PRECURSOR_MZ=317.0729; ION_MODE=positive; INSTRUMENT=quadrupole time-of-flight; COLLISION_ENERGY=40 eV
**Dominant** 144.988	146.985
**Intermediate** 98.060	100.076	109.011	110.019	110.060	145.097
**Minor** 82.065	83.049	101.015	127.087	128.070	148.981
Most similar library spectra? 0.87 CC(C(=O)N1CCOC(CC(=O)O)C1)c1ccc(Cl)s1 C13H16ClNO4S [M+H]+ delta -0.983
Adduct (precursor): [M+H]+
Exact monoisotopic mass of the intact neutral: 316.0648
Which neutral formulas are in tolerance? C13H17ClN2O3S (+2.5 ppm), C19H12N2OS (-4.5 ppm), C13H17ClF4S (-6.1 ppm); 77 CHNOPSFCl formulas within 10 ppm
Proposed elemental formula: C13H17ClN2O3S
From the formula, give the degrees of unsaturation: 6
What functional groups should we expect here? amide, alcohol, piperidine, thiophene, aryl chloride
What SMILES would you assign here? CC(C(=O)N1CCC(O)(C(N)=O)CC1)c1ccc(Cl)s1
Substance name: 1-[2-(5-chlorothiophen-2-yl)propanoyl]-4-hydroxypiperidine-4-carboxamide
